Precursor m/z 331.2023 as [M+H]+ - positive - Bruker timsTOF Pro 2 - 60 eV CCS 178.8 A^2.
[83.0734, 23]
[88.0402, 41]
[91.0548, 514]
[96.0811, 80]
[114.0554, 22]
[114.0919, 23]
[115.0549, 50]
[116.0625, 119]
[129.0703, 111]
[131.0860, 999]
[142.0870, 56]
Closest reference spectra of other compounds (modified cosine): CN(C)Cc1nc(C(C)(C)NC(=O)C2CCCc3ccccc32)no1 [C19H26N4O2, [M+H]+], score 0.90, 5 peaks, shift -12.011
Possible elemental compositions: C14H29F3N2OS (-0.7 ppm), C19H26N2O3 (+2.1 ppm), C16H30ClF3O (+3.9 ppm); 25 CHNOPSFCl formulas within 10 ppm
Empirical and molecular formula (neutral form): C19H26N2O3
Elucidated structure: O=C(O)CN1CCC(NC(=O)CC2CCCc3ccccc32)CC1
What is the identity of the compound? 2-{4-[2-(1,2,3,4-tetrahydronaphthalen-1-yl)acetamido]piperidin-1-yl}acetic acid
